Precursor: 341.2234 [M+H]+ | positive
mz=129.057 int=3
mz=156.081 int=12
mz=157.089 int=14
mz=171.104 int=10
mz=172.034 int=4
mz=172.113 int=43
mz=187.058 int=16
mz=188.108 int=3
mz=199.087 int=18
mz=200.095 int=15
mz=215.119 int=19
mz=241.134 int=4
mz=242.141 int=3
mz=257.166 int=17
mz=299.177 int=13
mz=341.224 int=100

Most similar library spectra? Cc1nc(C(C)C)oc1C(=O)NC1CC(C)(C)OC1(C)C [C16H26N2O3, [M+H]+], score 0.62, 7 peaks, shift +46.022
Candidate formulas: C20H33ClO2 (-2.3 ppm), C21H28N2O2 (+3.1 ppm), C11H26F2N8O2 (+4.2 ppm), C13H32N4O4S (+5.0 ppm), C14H25FN8O (+7.6 ppm); 28 CHNOPSFCl formulas within 10 ppm
Molecular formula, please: C21H28N2O2
Can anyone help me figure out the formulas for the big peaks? 257.166 C16H21N2O+, 215.119 C13H15N2O+, 172.113 C12H14N+
Structure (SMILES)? c12ccccc1nc(C(C)C)cc2C(=O)N(C(C)C)C1CCOCC1
What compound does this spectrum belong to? N-(oxan-4-yl)-N,2-bis(propan-2-yl)quinoline-4-carboxamide
MS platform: Bruker timsTOF Pro 2
Which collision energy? 20/40/60 eV combined
CCS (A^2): 188.0
